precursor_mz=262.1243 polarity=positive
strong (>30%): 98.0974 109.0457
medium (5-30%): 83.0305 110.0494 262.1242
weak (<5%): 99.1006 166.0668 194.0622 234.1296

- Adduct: [M+H-NH3]+
- Which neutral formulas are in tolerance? C16H23O2P (0.0 ppm), C17H23ClO (-0.6 ppm), C15H19FN2O2 (+1.9 ppm), C12H20F2N2O3 (-2.3 ppm), C10H19F5N2O (+6.5 ppm); 13 CHNOPSFCl formulas within 10 ppm
- MolecularFormula: C15H19FN2O2
- Main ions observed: 234.1296 C14H17FNO+; 166.0668 C9H9FNO+; 109.0457 C7H6F+; 98.0974 C6H12N+
- Signature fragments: 109.0457 = fluorobenzyl
- Propose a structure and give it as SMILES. NC(=O)CN(C(=O)Cc1ccc(F)cc1)C1CCCC1
- Instrument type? Bruker timsTOF Pro 2
- Energy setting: 20/40/60 eV combined
- Collision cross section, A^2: 158.9
